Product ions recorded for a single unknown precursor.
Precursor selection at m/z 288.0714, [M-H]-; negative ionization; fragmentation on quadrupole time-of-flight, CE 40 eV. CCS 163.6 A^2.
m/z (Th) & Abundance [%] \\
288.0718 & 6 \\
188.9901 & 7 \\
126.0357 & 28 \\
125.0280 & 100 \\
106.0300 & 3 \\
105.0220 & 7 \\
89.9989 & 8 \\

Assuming [M-H]-, what neutral mass results? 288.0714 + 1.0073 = 289.0787 Da.
The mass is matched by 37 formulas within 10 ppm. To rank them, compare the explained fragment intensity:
C12H16FNO4S +0.9 ppm, 100%
C15H13ClFN3 +1.6 ppm, 100%
C15H15NO3S +4.9 ppm, 100%
C12H13F2NO5 +8.6 ppm, 100%
No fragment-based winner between C12H16FNO4S and C15H13ClFN3; C12H16FNO4S is assigned (+0.9 ppm, RDBE 5).
Can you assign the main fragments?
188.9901 C6H4FNO3S-, loss of C6H11O
126.0357 C6H5FNO-, loss of C6H10O3S
105.0220 C6H3NO-, loss of C6H12FO3S
Confirmed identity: N-(3-fluoro-5-hydroxyphenyl)-1-(oxan-2-yl)methanesulfonamide, C12H16FNO4S, O=S(=O)(CC1CCCCO1)Nc1cc(O)cc(F)c1
